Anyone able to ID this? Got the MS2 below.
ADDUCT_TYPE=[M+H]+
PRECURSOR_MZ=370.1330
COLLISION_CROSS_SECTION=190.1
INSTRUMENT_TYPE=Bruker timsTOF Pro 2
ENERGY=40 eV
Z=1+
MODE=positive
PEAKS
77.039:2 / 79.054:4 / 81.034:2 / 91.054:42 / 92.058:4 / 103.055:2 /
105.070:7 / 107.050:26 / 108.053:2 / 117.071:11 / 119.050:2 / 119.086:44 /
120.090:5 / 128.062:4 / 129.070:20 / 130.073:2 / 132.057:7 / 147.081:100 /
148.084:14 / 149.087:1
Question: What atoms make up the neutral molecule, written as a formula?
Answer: C20H20ClN3O2
Question: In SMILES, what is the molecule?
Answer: C=CCOc1ccc(CN(C)Cc2cc(=O)n3cc(Cl)ccc3n2)cc1
Question: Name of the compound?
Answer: 7-chloro-2-{[methyl({[4-(prop-2-en-1-yloxy)phenyl]methyl})amino]methyl}-4H-pyrido[1,2-a]pyrimidin-4-one
